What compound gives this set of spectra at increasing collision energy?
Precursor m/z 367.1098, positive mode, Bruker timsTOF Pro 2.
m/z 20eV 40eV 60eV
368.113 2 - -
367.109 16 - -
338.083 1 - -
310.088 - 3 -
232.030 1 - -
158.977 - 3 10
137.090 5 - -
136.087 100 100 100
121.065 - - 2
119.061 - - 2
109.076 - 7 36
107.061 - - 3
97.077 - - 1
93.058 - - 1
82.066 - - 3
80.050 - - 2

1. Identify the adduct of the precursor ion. [M+H]+
2. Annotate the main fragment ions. 158.977 C7H5Cl2+; 136.087 C7H10N3+; 109.076 C6H9N2+
3. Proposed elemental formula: C17H20Cl2N4O
4. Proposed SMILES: Cn1ncc2c1CCNC2C(=O)NCCCc1c(Cl)cccc1Cl
